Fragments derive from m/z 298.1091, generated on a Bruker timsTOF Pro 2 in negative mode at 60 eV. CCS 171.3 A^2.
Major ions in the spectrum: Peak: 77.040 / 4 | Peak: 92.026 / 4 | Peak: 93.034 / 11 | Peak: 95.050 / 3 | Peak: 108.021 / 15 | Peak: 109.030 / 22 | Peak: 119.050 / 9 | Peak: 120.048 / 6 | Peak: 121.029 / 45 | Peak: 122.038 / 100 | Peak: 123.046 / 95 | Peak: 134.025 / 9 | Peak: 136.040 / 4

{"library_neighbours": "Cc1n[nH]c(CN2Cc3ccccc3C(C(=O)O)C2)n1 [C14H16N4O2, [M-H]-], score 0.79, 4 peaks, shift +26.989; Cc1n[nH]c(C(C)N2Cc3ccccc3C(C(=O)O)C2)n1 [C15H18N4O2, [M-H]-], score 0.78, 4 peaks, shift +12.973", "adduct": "[M-H]-", "formula": "C17H17NO4", "precursor_ion": "C17H16NO4-", "fragments": "134.025 C7H4NO2-; 123.046 C7H7O2-; 122.038 C7H6O2-; 121.029 C7H5O2-; 119.050 C8H7O-; 109.030 C6H5O2-; 108.021 C6H4O2-; 93.034 C6H5O-", "rdbe": "10", "smiles": "O=C(O)c1ccc(CNCc2cccc3c2OCCO3)cc1"}
